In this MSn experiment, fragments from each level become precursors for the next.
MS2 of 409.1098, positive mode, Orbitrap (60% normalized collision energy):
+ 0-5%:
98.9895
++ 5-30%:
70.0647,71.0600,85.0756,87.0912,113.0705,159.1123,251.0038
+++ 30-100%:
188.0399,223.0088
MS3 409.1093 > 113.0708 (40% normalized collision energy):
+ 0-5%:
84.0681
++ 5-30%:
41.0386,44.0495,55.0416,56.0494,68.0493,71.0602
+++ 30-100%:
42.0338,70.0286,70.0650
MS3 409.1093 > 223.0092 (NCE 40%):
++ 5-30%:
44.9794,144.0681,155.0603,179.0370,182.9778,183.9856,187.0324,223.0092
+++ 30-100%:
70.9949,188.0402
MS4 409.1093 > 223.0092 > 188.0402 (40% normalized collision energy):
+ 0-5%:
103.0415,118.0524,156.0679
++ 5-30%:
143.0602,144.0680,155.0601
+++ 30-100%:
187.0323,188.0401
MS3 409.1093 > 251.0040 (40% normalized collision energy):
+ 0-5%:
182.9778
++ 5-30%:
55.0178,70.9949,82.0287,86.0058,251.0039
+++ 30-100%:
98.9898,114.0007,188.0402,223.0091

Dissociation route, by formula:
C18H22ClN4O3S+ -(C13H13ClN2O2S)-> C5H9N2O+
C18H22ClN4O3S+ -(C8H14N2O3)-> C10H8ClN2S+ -(Cl)-> C10H8N2S+
C18H22ClN4O3S+ -(C7H14N2O2)-> C11H8ClN2OS+
1. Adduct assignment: [M+H]+
2. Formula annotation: C18H21ClN4O3S
3. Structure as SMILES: CCOC(=O)N1CCN(C(=O)Cc2csc(Nc3cccc(Cl)c3)n2)CC1
